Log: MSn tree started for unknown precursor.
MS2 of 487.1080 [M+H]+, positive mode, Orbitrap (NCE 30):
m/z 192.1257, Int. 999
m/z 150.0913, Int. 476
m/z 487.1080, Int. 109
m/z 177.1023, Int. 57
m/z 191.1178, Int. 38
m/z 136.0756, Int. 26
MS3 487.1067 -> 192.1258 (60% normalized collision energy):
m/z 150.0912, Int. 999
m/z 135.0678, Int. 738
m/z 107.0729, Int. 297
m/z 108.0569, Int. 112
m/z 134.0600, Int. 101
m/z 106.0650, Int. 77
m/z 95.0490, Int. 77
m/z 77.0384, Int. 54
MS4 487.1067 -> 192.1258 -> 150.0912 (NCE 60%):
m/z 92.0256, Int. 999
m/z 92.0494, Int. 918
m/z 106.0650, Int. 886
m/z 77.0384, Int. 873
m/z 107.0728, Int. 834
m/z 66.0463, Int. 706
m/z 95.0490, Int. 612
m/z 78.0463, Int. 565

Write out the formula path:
C20H22F3N4O3S2+ -(C9H6F3N2O2S2)-> C11H16N2O+ -(C2H4N)-> C9H12NO+
1. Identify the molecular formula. C20H21F3N4O3S2
2. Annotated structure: COc1cccc(N2CCN(S(=O)(=O)c3cc(-c4cc(C(F)(F)F)[nH]n4)sc3C)CC2)c1
3. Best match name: 1-(3-METHOXYPHENYL)-4-({2-METHYL-5-[5-(TRIFLUOROMETHYL)-1H-PYRAZOL-3-YL]THIOPHEN-3-YL}SULFONYL)PIPERAZINE
